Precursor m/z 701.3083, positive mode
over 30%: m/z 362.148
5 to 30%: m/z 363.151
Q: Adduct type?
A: [2M+Na]+
Q: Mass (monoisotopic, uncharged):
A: 339.1583
Q: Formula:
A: C19H21N3O3
Q: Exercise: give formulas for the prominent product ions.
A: 362.148 C19H21N3NaO3+
Q: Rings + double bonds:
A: 11
Q: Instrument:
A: Bruker timsTOF Pro 2
Q: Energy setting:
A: stepped 20/40/60 eV
Q: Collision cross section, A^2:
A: 255.8
